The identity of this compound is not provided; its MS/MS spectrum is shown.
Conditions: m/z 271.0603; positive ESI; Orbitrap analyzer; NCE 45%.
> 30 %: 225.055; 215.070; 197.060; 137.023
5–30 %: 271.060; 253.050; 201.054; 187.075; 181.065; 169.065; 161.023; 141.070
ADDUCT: [M+H]+
NEUTRAL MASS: 270.0528
PRECURSOR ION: C15H11O5+
FRAGMENTS: 253.050 C15H9O4+; 225.055 C14H9O3+; 215.070 C13H11O3+; 197.060 C13H9O2+; 137.023 C7H5O3+
NEUTRAL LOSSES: H2O (water) to 253.050
FORMULA: C15H10O5
RDBE: 11
CLASS: Phenylpropanoids and polyketides / Aurone flavonoids
NP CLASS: Shikimates and Phenylpropanoids > Flavonoids
GROUPS: ketone; phenol; benzene ring
SMILES: O=C1C(=Cc2ccc(O)c(O)c2)Oc2cc(O)ccc21
NAME: Sulfuretin
REPORTED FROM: Toxicodendron vernicifluum, Dalbergia odorifera, Astragalus microcephalus, among others
